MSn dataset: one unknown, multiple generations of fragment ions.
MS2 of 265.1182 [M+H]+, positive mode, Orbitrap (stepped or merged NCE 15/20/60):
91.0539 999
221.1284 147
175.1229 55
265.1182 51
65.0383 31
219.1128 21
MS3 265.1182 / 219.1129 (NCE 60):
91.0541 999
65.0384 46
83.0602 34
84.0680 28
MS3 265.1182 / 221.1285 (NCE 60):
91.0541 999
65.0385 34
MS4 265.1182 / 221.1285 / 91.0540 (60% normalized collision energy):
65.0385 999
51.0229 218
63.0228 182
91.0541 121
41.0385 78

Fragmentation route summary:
C13H17N2O4+, minus CH2O2 gives C12H15N2O2+
C13H17N2O4+, minus CO2 gives C12H17N2O2+, minus C5H10N2O2 gives C7H7+
Formula: C13H16N2O4
Smiles: c1ccccc1COC(=O)N1CCNC(C(=O)O)C1
